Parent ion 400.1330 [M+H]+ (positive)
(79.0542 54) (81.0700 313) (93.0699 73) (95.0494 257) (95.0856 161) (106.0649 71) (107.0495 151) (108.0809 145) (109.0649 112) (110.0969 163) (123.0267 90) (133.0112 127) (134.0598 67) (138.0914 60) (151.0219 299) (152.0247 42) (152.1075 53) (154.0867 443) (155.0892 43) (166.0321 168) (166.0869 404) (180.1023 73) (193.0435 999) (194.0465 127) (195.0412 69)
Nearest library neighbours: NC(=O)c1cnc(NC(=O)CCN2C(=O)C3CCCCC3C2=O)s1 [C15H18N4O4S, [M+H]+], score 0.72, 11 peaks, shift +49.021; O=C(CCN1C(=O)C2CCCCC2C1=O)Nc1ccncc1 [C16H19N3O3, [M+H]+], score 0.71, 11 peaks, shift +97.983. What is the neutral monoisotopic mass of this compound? 399.1253. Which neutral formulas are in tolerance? C20H21N3O4S (+1.1 ppm), C12H25N5O6S2 (+2.8 ppm), C23H23ClFNS (+8.4 ppm); 147 CHNOPSFCl formulas within 10 ppm. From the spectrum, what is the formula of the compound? C20H21N3O4S. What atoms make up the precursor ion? C20H22N3O4S+. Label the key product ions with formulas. 193.0435 C9H9N2OS+; 166.0869 C9H12NO2+; 154.0867 C8H12NO2+; 95.0494 C6H7O+; 81.0700 C6H9+. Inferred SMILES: c1cc(-c2csc(NC(=O)CCN3C(=O)C4CCCCC4C3=O)n2)ccc1O. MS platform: Bruker timsTOF Pro 2. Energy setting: 60 eV. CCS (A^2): 198.9.
